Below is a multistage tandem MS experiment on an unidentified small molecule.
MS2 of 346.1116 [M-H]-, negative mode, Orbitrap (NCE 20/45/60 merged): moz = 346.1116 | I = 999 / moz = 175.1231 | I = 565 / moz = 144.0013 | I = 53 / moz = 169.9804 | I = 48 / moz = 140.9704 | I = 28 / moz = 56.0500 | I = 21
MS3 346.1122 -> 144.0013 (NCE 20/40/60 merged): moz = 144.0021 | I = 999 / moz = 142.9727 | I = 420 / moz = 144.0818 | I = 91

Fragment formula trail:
C18H18ClFN3O- -(C12H14N2O)-> C6H4ClFN-
Question: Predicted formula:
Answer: C18H19ClFN3O
Question: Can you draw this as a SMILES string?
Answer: Cc1ccccc1N1CCN(C(=O)Nc2ccc(F)c(Cl)c2)CC1
Question: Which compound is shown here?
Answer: N-(3-chloro-4-fluorophenyl)-4-(2-methylphenyl)-1-piperazinecarboxamide
